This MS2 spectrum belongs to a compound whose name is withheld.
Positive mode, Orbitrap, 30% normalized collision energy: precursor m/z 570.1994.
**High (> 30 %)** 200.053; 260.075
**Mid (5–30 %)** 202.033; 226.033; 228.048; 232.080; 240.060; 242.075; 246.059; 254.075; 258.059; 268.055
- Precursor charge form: [M+H]+
- If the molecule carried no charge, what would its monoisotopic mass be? 569.1919
- formula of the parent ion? C31H32N5O2S2+
- Note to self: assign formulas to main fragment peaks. 260.075 C14H14NO2S+; 254.075 C14H12N3S+; 240.060 C13H10N3S+; 202.033 C11H8NOS+; 200.053 C12H10NS+
- Assign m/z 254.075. C14H12N3S+
- Single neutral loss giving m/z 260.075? C17H18N4S
- Which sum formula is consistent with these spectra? C31H31N5O2S2
- How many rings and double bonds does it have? 19
- What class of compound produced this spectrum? Benzene and substituted derivatives / Anilides
- Which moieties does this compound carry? amide; methoxy; tertiary amine; benzene ring; pyridine; pyrrolidine; thiazole
- Canonical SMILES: COCCCc1sc(-c2ccccc2)nc1C(=O)Nc1ccccc1-c1nc2cc(CN3CCCC3)cnc2s1
